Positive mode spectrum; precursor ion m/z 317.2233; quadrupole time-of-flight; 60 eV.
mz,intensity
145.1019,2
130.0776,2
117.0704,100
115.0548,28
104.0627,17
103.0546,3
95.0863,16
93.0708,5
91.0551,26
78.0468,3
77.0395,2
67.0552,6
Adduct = [M+H]+
Diagnostic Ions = 91.0551 = benzyl/tropylium; 77.0395 = phenyl
Formula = C19H28N2O2
Groups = urea; benzene ring
Smiles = CC1CC(CNC(=O)NCc2ccc(C3CCC3)cc2)CCO1
